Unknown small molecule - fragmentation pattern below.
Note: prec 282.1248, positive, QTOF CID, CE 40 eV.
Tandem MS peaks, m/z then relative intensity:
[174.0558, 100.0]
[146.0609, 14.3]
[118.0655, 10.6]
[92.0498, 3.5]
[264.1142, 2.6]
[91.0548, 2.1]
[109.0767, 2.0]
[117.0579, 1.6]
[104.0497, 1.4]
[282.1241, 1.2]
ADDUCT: [M+H]+
NEUTRAL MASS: 281.1164
FRAGMENTS: 174.0558 C10H8NO2+, 146.0609 C9H8NO+, 118.0655 C8H8N+
DIAGNOSTIC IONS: 91.0548 = benzyl/tropylium
FORMULA: C16H15N3O2
SMILES: O=C1CCc2cc(C(=O)NCc3cccnc3)ccc2N1
NAME: 2-oxo-N-[(pyridin-3-yl)methyl]-1,2,3,4-tetrahydroquinoline-6-carboxamide
